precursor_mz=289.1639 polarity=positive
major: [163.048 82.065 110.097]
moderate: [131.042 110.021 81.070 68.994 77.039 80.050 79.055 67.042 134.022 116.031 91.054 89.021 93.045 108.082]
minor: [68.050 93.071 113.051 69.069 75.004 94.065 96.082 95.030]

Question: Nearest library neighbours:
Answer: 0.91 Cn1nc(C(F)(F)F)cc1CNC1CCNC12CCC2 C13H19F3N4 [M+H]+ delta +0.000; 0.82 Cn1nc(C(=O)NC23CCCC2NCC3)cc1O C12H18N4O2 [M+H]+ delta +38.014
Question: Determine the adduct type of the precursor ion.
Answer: [M+H]+
Question: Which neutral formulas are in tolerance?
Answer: C13H19F3N4 (+1.5 ppm), C11H16N10 (+2.4 ppm), C12H24ClF3N2 (-4.8 ppm), C12H23F3O4 (+6.2 ppm), C10H20N6O4 (+7.0 ppm); 16 CHNOPSFCl formulas within 10 ppm
Question: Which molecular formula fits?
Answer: C13H19F3N4
Question: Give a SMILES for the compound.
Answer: Cn1nc(C(F)(F)F)cc1CNC12CCCC1NCC2
Question: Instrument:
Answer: Bruker timsTOF Pro 2
Question: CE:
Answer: 60 eV
Question: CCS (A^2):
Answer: 160.0
